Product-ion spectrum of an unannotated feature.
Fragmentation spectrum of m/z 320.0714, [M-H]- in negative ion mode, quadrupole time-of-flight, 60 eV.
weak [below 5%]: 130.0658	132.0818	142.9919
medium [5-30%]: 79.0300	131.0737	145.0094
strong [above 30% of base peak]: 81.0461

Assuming [M-H]-, subtracting the adduct gives 320.0714 + 1.0073 = 321.0787 Da for the neutral.
71 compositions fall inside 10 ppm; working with C14H15N3O4S (+1.1 ppm; RDBE 9).
Sub-formulas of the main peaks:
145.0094 C4H5N2O2S-, loss of C10H9NO2
132.0818 C9H10N-, loss of C5H4N2O4S
131.0737 C9H9N-, loss of C5H5N2O4S
81.0461 C4H5N2-, loss of C10H9NO4S
79.0300 C4H3N2-, loss of C10H11NO4S
Conclusion: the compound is Cn1cc(S(=O)(=O)N2CCCc3c(C(=O)O)cccc32)cn1, formula C14H15N3O4S.
